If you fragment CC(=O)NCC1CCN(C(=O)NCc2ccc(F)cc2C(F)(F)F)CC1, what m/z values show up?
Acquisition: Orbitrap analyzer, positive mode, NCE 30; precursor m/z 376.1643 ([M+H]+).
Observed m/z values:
72.044 8 C3H6NO+
141.102 14 C7H13N2O+
157.133 7 C8H17N2O+
183.113 100 C9H15N2O2+
